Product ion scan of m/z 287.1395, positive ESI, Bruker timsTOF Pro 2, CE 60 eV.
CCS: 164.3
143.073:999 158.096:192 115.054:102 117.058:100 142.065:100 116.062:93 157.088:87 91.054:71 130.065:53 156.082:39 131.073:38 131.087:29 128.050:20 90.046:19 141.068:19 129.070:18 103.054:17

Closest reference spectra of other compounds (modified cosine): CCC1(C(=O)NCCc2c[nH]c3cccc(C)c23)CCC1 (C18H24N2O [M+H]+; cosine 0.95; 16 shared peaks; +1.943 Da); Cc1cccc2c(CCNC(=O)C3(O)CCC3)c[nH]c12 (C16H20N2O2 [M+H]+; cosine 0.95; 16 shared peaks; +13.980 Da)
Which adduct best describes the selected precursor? [M+H]+
Calc. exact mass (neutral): 286.1317
MolecularFormula: C16H18N2O3
To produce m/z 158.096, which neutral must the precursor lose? C5H7NO3
Record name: 2-{[2-(4-methyl-1H-indol-3-yl)ethyl]carbamoyl}cyclopropane-1-carboxylic acid
Which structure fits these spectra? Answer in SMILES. Cc1cccc2[nH]cc(CCNC(=O)C3CC3C(=O)O)c12
